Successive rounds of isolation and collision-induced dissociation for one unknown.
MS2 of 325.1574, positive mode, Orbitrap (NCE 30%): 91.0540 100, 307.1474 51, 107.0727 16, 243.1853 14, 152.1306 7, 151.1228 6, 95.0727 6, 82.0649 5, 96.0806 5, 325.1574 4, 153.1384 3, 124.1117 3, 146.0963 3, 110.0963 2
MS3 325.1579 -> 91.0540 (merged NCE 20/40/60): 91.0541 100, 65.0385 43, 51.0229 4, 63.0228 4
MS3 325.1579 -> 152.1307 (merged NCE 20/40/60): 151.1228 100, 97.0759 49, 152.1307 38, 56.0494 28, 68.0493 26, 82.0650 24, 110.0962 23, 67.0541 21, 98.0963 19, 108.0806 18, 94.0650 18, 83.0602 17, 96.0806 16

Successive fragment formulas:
C16H25N2O3S+ -(C9H18N2O3S)-> C7H7+
C16H25N2O3S+ -(C7H9O3S)-> C9H16N2+
{"adduct": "[M+H]+", "formula": "C16H24N2O3S", "smiles": "O=S(=O)(Cc1ccccc1)N1CCN(CC(O)C2CC2)CC1"}
